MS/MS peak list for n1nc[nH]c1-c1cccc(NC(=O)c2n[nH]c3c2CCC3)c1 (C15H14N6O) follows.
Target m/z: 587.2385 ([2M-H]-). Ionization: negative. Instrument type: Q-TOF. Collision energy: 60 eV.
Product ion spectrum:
ProductMz & INTENSITY & ion \\
107.062 & 0.02 & C6H7N2- \\
159.069 & 0.22 & C8H7N4- \\
159.081 & 0.03 &  \\
185.046 & 1.00 & C9H5N4O- \\
223.100 & 0.02 &  \\
250.110 & 0.82 &  \\
293.115 & 0.75 & C15H13N6O- \\
CCS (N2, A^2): 237.6
